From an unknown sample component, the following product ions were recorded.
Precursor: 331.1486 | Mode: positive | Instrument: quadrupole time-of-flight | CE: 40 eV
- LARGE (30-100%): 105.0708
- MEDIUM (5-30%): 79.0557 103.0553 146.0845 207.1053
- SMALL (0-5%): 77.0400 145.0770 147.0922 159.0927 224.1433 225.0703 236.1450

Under [M+H]+, neutral M equals 331.1486 - 1.0073 = 330.1413 Da.
Of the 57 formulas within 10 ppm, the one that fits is C18H22N2O2S (+3.4 ppm, RDBE 9).
Annotated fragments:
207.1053 C15H13N+, loss of C3H10NO2S
146.0845 C9H10N2+, loss of C9H13O2S
145.0770 C9H9N2+, loss of C9H14O2S
105.0708 C8H9+, loss of C10H14N2O2S
103.0553 C8H7+, loss of C10H16N2O2S
79.0557 C6H7+, loss of C12H16N2O2S
77.0400 C6H5+, loss of C12H18N2O2S; phenyl
Solution: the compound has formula C18H22N2O2S and SMILES Cc1cccc(CNc2cccc3c2CCN(S(C)(=O)=O)C3)c1.
